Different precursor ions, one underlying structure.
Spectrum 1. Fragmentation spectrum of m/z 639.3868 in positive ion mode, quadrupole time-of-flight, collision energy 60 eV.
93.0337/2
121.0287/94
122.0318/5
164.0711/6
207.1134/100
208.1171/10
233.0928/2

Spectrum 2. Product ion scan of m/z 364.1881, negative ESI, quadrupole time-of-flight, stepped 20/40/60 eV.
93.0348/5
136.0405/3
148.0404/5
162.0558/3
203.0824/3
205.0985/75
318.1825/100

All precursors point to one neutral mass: 319.1898 from 639.3868 as [2M+H]+; 319.1899 from 364.1881 as [M+HCOO]-.
Assigned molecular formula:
C17H25N3O3
MS2 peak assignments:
from the [M+HCOO]- precursor, 318.1825 C17H24N3O3-, 205.0985 C11H13N2O2-, 203.0824 C11H11N2O2-, 148.0404 C8H6NO2-, 93.0348 C6H5O-
Structure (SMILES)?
CC(C)(C)CNC(=O)N1CCN(C(=O)c2cccc(O)c2)CC1
Title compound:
N-(2,2-dimethylpropyl)-4-(3-hydroxybenzoyl)piperazine-1-carboxamide
